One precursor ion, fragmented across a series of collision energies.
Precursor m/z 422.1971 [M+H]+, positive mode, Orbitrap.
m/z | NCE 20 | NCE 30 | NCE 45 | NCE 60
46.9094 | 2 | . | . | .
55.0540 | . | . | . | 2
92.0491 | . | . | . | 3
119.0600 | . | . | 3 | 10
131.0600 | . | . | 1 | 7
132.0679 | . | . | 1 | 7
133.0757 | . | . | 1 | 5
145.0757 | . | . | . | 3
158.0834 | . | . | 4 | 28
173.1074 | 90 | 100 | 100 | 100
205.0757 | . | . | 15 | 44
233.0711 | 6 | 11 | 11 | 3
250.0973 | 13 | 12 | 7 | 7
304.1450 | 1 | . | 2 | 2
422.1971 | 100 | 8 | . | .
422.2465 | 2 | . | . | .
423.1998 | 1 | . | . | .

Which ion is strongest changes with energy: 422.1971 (C26H24N5O+) at the low end, 173.1074 (C11H13N2+) at the high end.
{"formula": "C26H23N5O", "smiles": "CC(C)C(NC(=O)c1cc(-c2cccnc2)nc2ccccc12)c1nc2ccccc2[nH]1"}
